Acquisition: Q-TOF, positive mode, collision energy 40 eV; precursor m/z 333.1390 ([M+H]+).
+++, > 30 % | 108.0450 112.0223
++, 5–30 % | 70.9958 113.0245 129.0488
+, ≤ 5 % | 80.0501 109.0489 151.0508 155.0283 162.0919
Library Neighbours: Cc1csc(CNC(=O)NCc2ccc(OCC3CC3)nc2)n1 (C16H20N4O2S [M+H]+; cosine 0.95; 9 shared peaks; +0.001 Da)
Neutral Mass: 332.1307
Formula: C16H20N4O2S
Fragments: 162.0919 C10H12NO+; 151.0508 C7H7N2O2+; 129.0488 C5H9N2S+; 112.0223 C5H6NS+; 108.0450 C6H6NO+; 80.0501 C5H6N+
Smiles: Cc1nc(CNC(=O)NCc2ccc(OCC3CC3)nc2)cs1
Name: 1-{[6-(cyclopropylmethoxy)pyridin-3-yl]methyl}-3-[(2-methyl-1,3-thiazol-4-yl)methyl]urea
